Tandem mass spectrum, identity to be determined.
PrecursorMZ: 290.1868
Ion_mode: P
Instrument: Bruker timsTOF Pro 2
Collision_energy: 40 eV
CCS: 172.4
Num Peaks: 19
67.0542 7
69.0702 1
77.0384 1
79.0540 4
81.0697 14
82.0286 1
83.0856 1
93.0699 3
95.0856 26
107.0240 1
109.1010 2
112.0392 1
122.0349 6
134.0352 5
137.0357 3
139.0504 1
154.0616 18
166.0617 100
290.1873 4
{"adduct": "[M+H]+", "neutral_mass": "289.1790", "fragments": "166.0617 C7H8N3O2+; 154.0616 C6H8N3O2+; 95.0856 C7H11+", "formula": "C16H23N3O2", "rdbe": "7", "smiles": "COC(=O)c1cnc(N2CCCC2C2CCCCC2)nc1"}
